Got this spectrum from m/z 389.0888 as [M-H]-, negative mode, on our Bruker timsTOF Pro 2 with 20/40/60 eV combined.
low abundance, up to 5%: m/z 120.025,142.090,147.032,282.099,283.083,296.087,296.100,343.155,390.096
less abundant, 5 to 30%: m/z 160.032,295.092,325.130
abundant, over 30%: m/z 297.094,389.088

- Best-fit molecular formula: C18H16F2N4O2S
- Candidate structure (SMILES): O=S1(=O)CCCN1c1ccc(CNc2ncnc3ccc(F)cc23)cc1F
- Common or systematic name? 2-(2-fluoro-4-{[(6-fluoroquinazolin-4-yl)amino]methyl}phenyl)-1lambda6,2-thiazolidine-1,1-dione
